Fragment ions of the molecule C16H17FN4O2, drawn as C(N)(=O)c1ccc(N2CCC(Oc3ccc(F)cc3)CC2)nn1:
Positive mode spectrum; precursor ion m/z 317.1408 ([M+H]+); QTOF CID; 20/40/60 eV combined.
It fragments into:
317.1418:100[C16H18FN4O2+] 300.1150:9[C16H15FN3O2+] 205.1093:26 191.0936:7 177.0775:14[C8H9N4O+] 165.0774:6[C7H9N4O+] 163.0626:7 162.1030:3[C9H12N3+] 151.0623:27 134.0717:2[C7H8N3+] 120.0562:4[C6H6N3+] 84.0815:2[C5H10N+] 79.0297:3
Collision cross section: 177.1
